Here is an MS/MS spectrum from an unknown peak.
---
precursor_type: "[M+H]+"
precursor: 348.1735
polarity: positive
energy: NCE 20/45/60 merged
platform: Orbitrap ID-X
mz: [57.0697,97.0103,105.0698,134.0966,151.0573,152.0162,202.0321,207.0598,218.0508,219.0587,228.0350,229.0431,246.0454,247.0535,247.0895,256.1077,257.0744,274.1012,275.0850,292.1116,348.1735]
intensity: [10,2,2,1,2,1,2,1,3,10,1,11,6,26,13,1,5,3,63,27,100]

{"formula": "C18H25N3O2S", "smiles": "CCOc1ccc2nc(N3CCC(C(=O)NC(C)(C)C)C3)sc2c1", "name": "N-tert-butyl-1-(6-ethoxy-1,3-benzothiazol-2-yl)pyrrolidine-3-carboxamide"}
